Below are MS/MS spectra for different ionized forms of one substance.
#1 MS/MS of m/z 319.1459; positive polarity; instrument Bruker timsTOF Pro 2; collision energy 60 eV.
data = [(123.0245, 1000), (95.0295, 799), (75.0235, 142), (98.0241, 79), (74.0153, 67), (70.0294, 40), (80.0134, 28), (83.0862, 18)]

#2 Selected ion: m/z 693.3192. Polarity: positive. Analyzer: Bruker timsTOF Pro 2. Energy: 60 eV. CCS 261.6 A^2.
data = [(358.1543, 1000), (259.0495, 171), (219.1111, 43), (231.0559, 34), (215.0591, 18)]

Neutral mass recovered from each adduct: 335.1652 from 319.1459 as [M+H-NH3]+; 335.1650 from 693.3192 as [2M+Na]+.
Proposed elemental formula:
C17H22FN3O3
Assign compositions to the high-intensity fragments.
from the [2M+Na]+ precursor, 358.1543 C17H22FN3NaO3+, 231.0559 C12H8FN2O2+
Structure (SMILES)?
NC(=O)CC(NC(=O)c1ccccc1F)C(=O)NC1CCCCC1
